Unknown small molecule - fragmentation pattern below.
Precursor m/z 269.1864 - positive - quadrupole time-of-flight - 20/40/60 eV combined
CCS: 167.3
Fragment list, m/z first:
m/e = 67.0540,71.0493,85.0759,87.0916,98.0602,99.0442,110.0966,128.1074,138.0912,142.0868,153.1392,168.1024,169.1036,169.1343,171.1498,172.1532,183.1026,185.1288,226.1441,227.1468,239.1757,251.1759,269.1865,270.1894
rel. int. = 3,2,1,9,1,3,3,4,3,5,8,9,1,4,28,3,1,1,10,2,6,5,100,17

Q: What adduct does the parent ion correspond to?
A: [M+H]+
Q: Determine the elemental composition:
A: C14H24N2O3
Q: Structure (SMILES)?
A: O=C(C1CCOC1)N1CCN(C2CCCC2O)CC1
Q: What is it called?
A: 2-[4-(oxolane-3-carbonyl)piperazin-1-yl]cyclopentan-1-ol
